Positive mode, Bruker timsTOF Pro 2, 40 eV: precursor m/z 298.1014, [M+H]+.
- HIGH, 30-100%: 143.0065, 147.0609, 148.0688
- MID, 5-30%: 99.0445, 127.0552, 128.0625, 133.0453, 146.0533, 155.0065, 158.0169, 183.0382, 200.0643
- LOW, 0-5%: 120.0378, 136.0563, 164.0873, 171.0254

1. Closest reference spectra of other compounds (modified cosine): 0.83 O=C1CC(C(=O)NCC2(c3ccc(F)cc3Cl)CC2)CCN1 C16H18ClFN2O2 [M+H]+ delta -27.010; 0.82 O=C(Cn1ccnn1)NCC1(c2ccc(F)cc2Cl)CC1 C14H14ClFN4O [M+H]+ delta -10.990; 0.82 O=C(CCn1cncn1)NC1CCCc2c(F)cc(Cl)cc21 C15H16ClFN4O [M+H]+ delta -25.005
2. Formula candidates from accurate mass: C11H10F3N7 (-2.9 ppm), C15H17ClFNO2 (+3.2 ppm), C8H19N5O3S2 (+4.0 ppm), C13H13F2N3O3 (+5.5 ppm), C7H14F2N7O2P (+8.9 ppm); 37 CHNOPSFCl formulas within 10 ppm
3. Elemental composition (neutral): C15H17ClFNO2
4. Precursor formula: C15H18ClFNO2+
5. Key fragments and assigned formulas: 148.0688 C10H9F+; 147.0609 C10H8F+; 143.0065 C7H5ClF+
6. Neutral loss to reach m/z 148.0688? C5H9ClNO2
7. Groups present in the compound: amide, benzene ring, aryl fluoride, aryl chloride
8. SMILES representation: c1(F)ccc(C2(CNC(=O)C3CCOC3)CC2)c(Cl)c1
9. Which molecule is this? N-{[1-(2-chloro-4-fluorophenyl)cyclopropyl]methyl}oxolane-3-carboxamide
